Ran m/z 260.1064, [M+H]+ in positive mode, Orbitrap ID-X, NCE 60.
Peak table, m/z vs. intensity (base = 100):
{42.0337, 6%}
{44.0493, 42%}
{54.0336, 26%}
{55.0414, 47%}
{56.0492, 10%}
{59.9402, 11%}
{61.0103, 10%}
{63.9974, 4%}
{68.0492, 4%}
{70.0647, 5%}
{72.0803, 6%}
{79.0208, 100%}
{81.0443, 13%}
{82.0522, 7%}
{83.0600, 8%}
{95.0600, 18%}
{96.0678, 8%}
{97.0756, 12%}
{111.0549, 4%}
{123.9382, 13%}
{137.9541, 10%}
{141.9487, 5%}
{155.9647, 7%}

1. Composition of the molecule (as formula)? C10H17N3O3S
2. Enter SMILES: CCOC1CN(S(=O)(=O)c2c(C)cnn2C)C1
